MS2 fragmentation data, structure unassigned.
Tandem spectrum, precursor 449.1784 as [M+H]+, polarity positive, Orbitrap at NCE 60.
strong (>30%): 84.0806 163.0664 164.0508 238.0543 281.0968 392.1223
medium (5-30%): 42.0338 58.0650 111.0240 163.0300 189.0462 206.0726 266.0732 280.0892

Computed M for [M+H]+: 449.1784 - 1.0073 = 448.1711
Formula: C25H22F2N4O2, +0.1 ppm, RDBE 16 (one of 112 candidates at 5 ppm).
Formulas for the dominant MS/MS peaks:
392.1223 C22H16F2N3O2+, loss of C3H7N
206.0726 C10H9FN3O+, loss of C15H14FNO
189.0462 C10H6FN2O+, loss of C15H17FN2O
111.0240 C6H4FO+, loss of C19H19FN4O
84.0806 C5H10N+, loss of C20H13F2N3O2
Proposed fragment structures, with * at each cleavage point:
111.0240 *Oc1ccc(F)cc1
84.0806 *CCN(C)CC*
The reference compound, CN1CCN(c2nc3c(F)cccc3c(=O)n2-c2ccc(Oc3ccc(F)cc3)cc2)CC1, has the formula C25H22F2N4O2.
